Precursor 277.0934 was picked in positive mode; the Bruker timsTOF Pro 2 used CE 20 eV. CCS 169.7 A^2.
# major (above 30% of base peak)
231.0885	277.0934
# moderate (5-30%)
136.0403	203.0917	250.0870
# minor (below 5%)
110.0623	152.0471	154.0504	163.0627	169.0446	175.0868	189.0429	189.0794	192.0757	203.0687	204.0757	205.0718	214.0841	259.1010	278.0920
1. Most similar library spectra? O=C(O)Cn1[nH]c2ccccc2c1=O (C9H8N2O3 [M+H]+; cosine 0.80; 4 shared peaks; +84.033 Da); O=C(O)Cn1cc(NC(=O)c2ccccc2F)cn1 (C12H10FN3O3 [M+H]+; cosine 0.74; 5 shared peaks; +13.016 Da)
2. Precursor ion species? [M+H]+
3. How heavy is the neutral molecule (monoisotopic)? 276.0859
4. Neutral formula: C12H12N4O4
5. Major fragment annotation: 189.0794 C9H9N4O+; 163.0627 C7H7N4O+; 152.0471 C6H6N3O2+; 136.0403 C7H6NO2+
6. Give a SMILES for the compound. N(C(=O)c1cc(C2CC2)on1)c1cnn(CC(=O)O)c1
